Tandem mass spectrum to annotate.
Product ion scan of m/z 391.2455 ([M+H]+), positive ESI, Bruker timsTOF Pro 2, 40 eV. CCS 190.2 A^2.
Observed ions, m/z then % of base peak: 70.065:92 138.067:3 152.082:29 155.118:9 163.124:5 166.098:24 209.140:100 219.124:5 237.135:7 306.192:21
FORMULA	C19H30N6O3
SMILES	COc1ccnc(N2CCCN(C(=O)C3CCCN3C(=O)NC(C)C)CC2)n1
NAME	(2S)-2-[4-(4-methoxypyrimidin-2-yl)-1,4-diazepane-1-carbonyl]-N-(propan-2-yl)pyrrolidine-1-carboxamide
